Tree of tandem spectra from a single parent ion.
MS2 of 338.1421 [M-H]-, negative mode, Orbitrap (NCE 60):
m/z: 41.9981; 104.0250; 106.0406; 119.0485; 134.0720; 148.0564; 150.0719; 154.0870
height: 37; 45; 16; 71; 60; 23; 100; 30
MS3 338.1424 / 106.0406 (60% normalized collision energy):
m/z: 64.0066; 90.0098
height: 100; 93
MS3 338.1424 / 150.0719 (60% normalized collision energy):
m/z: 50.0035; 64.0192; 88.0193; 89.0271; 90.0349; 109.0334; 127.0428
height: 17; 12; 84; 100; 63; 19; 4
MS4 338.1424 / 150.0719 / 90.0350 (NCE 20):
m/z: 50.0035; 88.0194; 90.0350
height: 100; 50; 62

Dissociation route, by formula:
C18H17FN5O-, minus C13H13FN2O gives C5H4N3-
C18H17FN5O-, minus C9H8N4O gives C9H9FN-, minus C3H5F gives C6H4N-
Q: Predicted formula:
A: C18H18FN5O
Q: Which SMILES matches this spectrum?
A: Cn1cc(-c2nn(C)cc2C(=O)Nc2ccc(F)c(C3CC3)c2)cn1
